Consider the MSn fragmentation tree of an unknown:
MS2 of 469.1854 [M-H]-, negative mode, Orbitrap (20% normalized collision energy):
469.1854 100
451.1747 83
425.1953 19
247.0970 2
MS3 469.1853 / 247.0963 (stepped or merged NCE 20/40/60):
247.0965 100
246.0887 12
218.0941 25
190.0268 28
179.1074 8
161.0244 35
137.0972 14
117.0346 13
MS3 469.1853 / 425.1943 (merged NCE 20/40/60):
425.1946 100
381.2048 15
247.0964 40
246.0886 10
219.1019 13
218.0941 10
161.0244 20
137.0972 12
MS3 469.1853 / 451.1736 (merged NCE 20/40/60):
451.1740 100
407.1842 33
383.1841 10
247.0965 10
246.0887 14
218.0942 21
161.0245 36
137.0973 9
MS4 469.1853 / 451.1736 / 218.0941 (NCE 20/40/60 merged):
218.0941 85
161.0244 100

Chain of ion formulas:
C26H29O8-, minus C12H14O4 gives C14H15O4-
C26H29O8-, minus CO2 gives C25H29O6-
C26H29O8-, minus H2O gives C26H27O7-, minus C13H13O4 gives C13H14O3-
{"formula": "C26H30O8", "class": "Phenylpropanoids and polyketides / Isocoumarins and derivatives", "smiles": "c12c(Oc3c(O)cc(O)c(C(=O)O)c3CCCCC)cc(O)cc1cc(CCCCC)oc2=O"}
